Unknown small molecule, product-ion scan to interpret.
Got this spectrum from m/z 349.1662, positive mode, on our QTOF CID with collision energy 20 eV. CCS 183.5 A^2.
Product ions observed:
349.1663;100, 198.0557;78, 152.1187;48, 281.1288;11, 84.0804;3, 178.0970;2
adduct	[M+H]+
formula	C20H20N4O2
smiles	c1cnn(C2CCCN(C(=O)c3ccc(-c4ccccc4)[nH]c3=O)C2)c1
name	6-phenyl-3-[3-(1H-pyrazol-1-yl)piperidine-1-carbonyl]-1,2-dihydropyridin-2-one
